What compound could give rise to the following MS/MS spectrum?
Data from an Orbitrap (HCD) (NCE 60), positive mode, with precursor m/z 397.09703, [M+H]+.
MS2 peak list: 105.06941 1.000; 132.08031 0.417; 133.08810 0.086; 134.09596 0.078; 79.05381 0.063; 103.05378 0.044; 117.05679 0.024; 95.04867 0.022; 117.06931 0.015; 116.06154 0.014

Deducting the [M+H]+ adduct from the precursor gives 397.09703 - 1.0073 = 396.0898 Da.
Tolerance 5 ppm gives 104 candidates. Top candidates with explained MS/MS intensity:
C19H13F5N2O2 +0.1 ppm, 100%
C27H12N2O2 -0.3 ppm, 100%
C12H16N10O2S2 -0.4 ppm, 100%
C18H21ClN2O4S -3.3 ppm, 100%
Peak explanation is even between C18H21ClN2O4S and C27H12N2O2. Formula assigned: C18H21ClN2O4S (-3.3 ppm, RDBE 9).
Can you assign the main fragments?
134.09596 C9H12N+, loss of C9H10ClNO4S
133.08810 C9H11N+, loss of C9H11ClNO4S
132.08031 C9H10N+, loss of C9H12ClNO4S
105.06941 C8H9+, loss of C10H13ClN2O4S
103.05378 C8H7+, loss of C10H15ClN2O4S
79.05381 C6H7+, loss of C12H15ClN2O4S
Suggested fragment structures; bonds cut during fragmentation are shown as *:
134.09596 *CN(*)CCc1ccccc1
133.08810 *CN(*)CCc1ccccc1
132.08031 *CN(*)CCc1ccccc1
105.06941 *CCc1ccccc1
The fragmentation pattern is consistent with COc1ccc(NC(=O)CN(CCc2ccccc2)S(C)(=O)=O)cc1Cl, formula C18H21ClN2O4S.
